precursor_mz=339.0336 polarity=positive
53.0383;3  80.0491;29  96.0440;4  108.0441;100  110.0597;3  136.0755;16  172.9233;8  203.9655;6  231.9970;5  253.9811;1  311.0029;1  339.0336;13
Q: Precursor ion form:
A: [M+H]+
Q: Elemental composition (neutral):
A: C14H15BrN2O3
Q: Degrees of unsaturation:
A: 8
Q: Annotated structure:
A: CCOc1ncccc1CN(C)C(=O)c1ccc(Br)o1
Q: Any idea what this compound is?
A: 5-BROMO-N-[(2-ETHOXYPYRIDIN-3-YL)METHYL]-N-METHYLFURAN-2-CARBOXAMIDE
Q: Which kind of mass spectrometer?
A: Orbitrap ID-X
Q: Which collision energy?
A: NCE 20/30/60 merged
